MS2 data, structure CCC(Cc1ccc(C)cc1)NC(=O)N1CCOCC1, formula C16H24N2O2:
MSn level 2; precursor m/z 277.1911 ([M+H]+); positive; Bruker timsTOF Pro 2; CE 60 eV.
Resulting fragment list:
intense (> 30 %) | 77.039 [C6H5+] / 105.070 [C8H9+]
moderate (5–30 %) | 79.055 [C6H7+] / 88.076 [C4H10NO+] / 103.055 [C8H7+]
faint (≤ 5 %) | 70.066 [C4H8N+]
CCS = 165.0
